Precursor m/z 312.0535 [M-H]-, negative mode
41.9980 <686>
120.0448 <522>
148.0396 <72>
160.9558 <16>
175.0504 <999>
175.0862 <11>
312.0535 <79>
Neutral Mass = 313.0618
Candidate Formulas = C9H8F5N5O2 (+3.1 ppm), C16H12ClN3O2 (-3.3 ppm), C10H17Cl2N3O4 (+3.7 ppm); 34 CHNOPSFCl formulas within 5 ppm
Formula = C16H12ClN3O2
Fragments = 120.0448 C7H6NO-, 41.9980 CNO-
Diagnostic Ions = 41.9980 = cyanate
Smiles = O=C(NCc1nc(-c2ccc(Cl)cc2)no1)c1ccccc1
Name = N-{[3-(4-chlorophenyl)-1,2,4-oxadiazol-5-yl]methyl}benzamide
Instrument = Orbitrap ID-X
Collision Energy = NCE 20%
